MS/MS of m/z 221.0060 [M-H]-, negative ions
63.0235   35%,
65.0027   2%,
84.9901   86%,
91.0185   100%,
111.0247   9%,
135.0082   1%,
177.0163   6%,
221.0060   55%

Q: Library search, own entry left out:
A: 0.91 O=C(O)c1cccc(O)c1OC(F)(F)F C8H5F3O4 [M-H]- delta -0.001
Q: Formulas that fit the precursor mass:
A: C6H10N2O3S2 (0.0 ppm), C5H10Cl2F2N2O (-2.5 ppm), C8H5F3O4 (-3.2 ppm); 10 CHNOPSFCl formulas within 5 ppm
Q: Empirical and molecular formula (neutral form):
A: C8H5F3O4
Q: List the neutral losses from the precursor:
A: CO2 (carbon dioxide) to 177.0163
Q: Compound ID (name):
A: 3-hydroxy-5-(trifluoromethoxy)benzoic acid
Q: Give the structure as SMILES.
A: c1(OC(F)(F)F)cc(O)cc(C(=O)O)c1
Q: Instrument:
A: Orbitrap ID-X
Q: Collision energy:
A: NCE 20/30/60 merged
